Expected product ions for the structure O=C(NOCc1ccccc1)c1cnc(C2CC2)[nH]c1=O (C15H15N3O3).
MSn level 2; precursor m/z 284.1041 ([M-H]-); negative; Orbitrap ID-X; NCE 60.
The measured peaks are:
<peaks>
41.9983: 0.067 (CNO-);
66.0347: 0.185;
106.0537: 0.045 (C6H6N2-);
134.0488: 0.081 (C7H6N2O-);
135.0565: 1.000 (C7H7N2O-);
163.0515: 0.066 (C8H7N2O2-)
</peaks>
